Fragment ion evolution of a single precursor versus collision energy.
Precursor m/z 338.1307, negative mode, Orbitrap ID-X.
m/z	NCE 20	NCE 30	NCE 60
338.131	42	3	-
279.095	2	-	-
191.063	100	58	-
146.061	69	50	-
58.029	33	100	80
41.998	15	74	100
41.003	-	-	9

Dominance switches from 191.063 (C10H8FN2O-) to 41.998 (CNO-) across the collision energy range.
adduct: [M-H]-
fragments: 191.063 C10H8FN2O-; 146.061 C9H8NO-; 58.029 C2H4NO-; 41.998 CNO-
formula: C19H18FN3O2
smiles: C(=O)(NC(CC(N)=O)c1ccccc1)c1cn(C)c2ccc(F)cc12
